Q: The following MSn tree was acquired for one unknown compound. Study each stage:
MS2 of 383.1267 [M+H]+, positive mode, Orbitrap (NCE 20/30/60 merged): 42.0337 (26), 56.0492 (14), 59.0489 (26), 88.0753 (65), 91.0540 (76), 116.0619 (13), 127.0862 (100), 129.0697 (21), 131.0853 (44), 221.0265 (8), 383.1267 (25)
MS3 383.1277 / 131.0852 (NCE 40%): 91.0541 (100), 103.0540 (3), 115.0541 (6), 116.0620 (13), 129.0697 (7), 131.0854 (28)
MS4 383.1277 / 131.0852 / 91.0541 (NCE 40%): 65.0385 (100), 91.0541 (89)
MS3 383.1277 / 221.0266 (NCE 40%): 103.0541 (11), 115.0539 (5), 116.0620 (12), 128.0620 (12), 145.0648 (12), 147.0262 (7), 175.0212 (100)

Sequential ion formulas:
C17H23N2O6S+, minus C7H12N2O6S gives C10H11+, minus C3H4 gives C7H7+
C17H23N2O6S+, minus C6H14N2O3 gives C11H9O3S+
Q: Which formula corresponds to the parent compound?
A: C17H22N2O6S
Q: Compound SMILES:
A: N1(CCOC)CN(S(=O)(=O)c2cc(C(=O)O)cc3c2CCCC3)CC1=O
